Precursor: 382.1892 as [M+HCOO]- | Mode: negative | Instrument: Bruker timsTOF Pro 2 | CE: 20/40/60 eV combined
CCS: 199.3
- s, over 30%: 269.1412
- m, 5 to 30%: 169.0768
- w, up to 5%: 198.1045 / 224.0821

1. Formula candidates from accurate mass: C19H23N5O (+2.2 ppm), C15H31NO5S (-3.8 ppm), C14H23F4N5 (+6.0 ppm); 22 CHNOPSFCl formulas within 10 ppm
2. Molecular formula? C19H23N5O
3. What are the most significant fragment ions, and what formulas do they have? 269.1412 C15H17N4O-, 198.1045 C12H12N3-, 169.0768 C11H9N2-
4. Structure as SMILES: CCN(CC(C)C#N)C(=O)CNc1ccc(-c2nccc(C)n2)cc1
